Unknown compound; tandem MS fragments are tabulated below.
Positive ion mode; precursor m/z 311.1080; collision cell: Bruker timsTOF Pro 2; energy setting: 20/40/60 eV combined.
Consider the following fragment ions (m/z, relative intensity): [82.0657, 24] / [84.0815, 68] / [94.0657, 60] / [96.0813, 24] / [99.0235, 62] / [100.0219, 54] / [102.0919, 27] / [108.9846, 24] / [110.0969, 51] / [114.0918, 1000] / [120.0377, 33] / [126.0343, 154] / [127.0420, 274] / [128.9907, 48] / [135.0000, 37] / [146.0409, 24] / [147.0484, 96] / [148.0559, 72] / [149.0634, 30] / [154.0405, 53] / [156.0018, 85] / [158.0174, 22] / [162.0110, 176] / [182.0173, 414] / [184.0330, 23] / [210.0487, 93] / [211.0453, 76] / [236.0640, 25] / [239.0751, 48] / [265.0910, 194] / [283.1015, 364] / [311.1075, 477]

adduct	[M+H]+
neutral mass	310.0997
fragments	154.0405 C9H4N3+, 128.9907 C6H3ClF+, 114.0918 C6H12NO+, 84.0815 C5H10N+
diagnostic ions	84.0815 = tetrahydropyridinium (piperidine type)
formula	C14H16ClFN4O
rdbe	8
smiles	OC1CCN(Cc2cn(-c3ccc(Cl)cc3F)nn2)CC1
